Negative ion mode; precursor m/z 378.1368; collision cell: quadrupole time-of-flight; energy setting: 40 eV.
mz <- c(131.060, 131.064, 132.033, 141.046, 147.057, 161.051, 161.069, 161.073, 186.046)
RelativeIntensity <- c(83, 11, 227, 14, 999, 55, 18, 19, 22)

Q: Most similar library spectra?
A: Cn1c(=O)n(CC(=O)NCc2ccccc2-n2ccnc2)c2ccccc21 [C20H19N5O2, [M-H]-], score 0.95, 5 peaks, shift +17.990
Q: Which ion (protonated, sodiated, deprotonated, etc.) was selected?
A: [M-H]-
Q: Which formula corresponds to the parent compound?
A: C20H18FN5O2
Q: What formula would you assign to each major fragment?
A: 161.051 C9H6FN2-, 147.057 C8H7N2O-, 131.060 C8H7N2-
Q: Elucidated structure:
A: Cn1c(=O)n(CC(=O)NCc2ccc(-n3ccnc3)c(F)c2)c2ccccc21
